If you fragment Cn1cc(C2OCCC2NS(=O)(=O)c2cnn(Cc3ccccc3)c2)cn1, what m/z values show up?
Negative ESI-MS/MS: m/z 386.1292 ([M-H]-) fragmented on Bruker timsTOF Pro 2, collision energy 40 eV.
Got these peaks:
63.9635,3.0 | 77.9659,8.7 | 81.0456,2.1 | 102.9737,4.5 | 117.9846,7.1 | 136.0517,10.0 | 157.0773,100.0 | 164.0822,5.1 | 200.0122,3.2 | 221.0396,10.4 | 236.0492,9.1 | 386.1299,11.2
